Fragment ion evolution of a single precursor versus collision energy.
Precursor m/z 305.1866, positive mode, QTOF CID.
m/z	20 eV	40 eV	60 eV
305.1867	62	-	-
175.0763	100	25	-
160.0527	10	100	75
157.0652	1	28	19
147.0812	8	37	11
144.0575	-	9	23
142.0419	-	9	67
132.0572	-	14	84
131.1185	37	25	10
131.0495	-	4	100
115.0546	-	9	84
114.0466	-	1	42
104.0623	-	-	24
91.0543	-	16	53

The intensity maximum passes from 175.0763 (C11H11O2+) at low energy to 131.0495 (C9H7O+) at high energy.
{"adduct": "[M+H]+", "fragments": "175.0763 C11H11O2+; 160.0527 C10H8O2+; 157.0652 C11H9O+; 147.0812 C10H11O+; 144.0575 C10H8O+; 142.0419 C10H6O+; 132.0572 C9H8O+; 131.1185 C6H15N2O+", "formula": "C17H24N2O3", "smiles": "C1(c2ccc(OC)cc2)CC1C(=O)N1CCN(CCO)CC1", "name": "2-{4-[2-(4-methoxyphenyl)cyclopropanecarbonyl]piperazin-1-yl}ethan-1-ol"}
